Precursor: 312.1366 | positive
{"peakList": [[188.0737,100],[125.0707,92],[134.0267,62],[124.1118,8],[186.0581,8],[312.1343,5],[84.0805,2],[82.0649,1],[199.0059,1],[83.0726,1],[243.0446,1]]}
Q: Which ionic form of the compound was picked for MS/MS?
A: [M+H]+
Q: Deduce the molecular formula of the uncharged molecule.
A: C14H21N3O3S
Q: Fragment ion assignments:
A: 188.0737 C8H14NO2S+, 186.0581 C8H12NO2S+, 134.0267 C4H8NO2S+, 125.0707 C6H9N2O+
Q: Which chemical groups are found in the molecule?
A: sulfonamide, piperidine, pyrimidine
Q: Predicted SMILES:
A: CCc1cnc(OC2CCN(S(=O)(=O)C3CC3)CC2)nc1
Q: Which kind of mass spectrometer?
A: Orbitrap ID-X
Q: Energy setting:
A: 20% (normalized)
